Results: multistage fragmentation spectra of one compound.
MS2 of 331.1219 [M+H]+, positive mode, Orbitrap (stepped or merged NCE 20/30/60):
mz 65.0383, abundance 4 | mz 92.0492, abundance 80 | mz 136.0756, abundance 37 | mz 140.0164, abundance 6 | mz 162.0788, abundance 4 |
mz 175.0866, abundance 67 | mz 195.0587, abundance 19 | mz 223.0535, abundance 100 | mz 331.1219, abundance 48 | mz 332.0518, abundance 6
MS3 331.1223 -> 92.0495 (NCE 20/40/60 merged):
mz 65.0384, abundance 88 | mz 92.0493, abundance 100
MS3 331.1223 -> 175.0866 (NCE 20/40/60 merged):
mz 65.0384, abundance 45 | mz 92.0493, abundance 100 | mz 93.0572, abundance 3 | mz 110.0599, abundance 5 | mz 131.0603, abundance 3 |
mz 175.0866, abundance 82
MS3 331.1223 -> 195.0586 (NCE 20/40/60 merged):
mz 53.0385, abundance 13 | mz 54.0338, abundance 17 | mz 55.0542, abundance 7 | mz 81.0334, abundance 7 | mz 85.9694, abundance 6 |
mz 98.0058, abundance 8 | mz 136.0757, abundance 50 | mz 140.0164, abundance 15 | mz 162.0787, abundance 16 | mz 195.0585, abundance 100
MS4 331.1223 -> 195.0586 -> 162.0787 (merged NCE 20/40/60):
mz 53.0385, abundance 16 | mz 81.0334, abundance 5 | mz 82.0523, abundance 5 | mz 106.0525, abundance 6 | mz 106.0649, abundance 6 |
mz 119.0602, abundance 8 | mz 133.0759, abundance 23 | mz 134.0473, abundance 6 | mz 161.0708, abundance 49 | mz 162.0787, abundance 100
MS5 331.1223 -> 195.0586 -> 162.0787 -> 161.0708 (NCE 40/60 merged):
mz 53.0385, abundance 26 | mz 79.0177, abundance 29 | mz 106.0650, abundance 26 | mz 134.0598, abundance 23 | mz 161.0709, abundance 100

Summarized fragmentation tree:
C16H19N4O2S+ -(C10H13N3O2S)-> C6H6N+
C16H19N4O2S+ -(C6H8N2OS)-> C10H11N2O+
C16H19N4O2S+ -(C7H8N2O)-> C9H11N2OS+ -(HS)-> C9H10N2O+ -(H)-> C9H9N2O+
What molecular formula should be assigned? C16H18N4O2S. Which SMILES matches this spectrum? CCc1cc(=O)n2c(n1)SCC2CC(=O)NCc1ccncc1.
